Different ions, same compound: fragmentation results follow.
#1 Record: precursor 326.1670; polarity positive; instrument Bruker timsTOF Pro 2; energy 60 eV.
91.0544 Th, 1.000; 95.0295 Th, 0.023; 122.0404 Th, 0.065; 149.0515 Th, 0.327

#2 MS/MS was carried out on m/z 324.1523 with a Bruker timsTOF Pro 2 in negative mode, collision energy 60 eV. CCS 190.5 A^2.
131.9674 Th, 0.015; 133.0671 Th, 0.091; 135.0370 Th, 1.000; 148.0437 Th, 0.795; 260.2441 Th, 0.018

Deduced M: 325.1597 from 326.1670 as [M+H]+; 325.1596 from 324.1523 as [M-H]-.
Formula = C19H20FN3O
Fragments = from the [M-H]- precursor, 148.0437 C8H5FN2-; 135.0370 C7H4FN2-; 133.0671 C9H9O-
Smiles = CCCC(C(=O)NCc1nc2cc(F)ccc2[nH]1)c1ccccc1
